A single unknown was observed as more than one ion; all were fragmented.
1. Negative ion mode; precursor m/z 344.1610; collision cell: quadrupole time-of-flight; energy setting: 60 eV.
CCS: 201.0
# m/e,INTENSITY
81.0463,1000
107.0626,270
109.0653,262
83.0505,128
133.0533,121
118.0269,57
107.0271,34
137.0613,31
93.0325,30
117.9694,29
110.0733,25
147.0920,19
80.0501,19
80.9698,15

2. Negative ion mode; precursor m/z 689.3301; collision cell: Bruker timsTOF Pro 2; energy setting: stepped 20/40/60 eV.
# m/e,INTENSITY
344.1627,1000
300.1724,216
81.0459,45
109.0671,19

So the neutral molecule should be 345.1683 from 344.1610 as [M-H]-, 345.1687 from 689.3301 as [2M-H]-.
From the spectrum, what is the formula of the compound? C18H23N3O4. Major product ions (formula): from the [2M-H]- precursor, 344.1627 C18H22N3O4-, 300.1724 C17H22N3O2-, 81.0459 C4H5N2-. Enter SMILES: Cc1c(C(=O)O)cnn1C1CCN(C(=O)c2occc2C(C)C)CC1. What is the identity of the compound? 5-methyl-1-{1-[3-(propan-2-yl)furan-2-carbonyl]piperidin-4-yl}-1H-pyrazole-4-carboxylic acid.
